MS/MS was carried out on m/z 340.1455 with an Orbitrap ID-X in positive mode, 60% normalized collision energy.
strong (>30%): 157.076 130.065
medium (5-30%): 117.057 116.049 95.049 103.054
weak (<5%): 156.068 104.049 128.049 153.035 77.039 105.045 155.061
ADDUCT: [M+H]+
FRAGMENTS: 157.076 C10H9N2+; 156.068 C10H8N2+; 130.065 C9H8N+; 117.057 C8H7N+; 116.049 C8H6N+
FORMULA: C19H18FN3O2
RDBE: 12
GROUPS: amide, methoxy, benzene ring, pyrazole, aryl fluoride
SMILES: COc1cccc(C(=O)N(C)Cc2ccn(-c3ccccc3)n2)c1F
